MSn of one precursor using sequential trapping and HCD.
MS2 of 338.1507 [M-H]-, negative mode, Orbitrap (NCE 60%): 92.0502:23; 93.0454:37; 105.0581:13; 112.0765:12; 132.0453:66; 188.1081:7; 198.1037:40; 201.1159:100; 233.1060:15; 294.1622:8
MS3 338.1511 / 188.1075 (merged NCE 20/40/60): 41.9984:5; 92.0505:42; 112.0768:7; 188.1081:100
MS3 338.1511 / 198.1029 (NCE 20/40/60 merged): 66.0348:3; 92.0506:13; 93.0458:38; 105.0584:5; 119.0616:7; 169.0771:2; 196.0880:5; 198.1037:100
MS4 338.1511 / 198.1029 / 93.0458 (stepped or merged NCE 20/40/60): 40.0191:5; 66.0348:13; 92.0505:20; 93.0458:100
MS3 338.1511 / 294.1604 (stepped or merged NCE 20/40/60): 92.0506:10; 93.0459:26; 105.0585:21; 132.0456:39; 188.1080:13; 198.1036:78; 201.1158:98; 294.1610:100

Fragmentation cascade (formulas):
C19H20N3O3-, minus C7H6N2O2 gives C12H14NO-
C19H20N3O3-, minus C7H8O3 gives C12H12N3-, minus C7H7N gives C5H5N2-
C19H20N3O3-, minus CO2 gives C18H20N3O-
Question: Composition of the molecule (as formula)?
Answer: C19H21N3O3
Question: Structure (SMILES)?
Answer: O=C(O)c1cccc(NCc2cccc(NC(=O)C3CCCC3)c2)n1
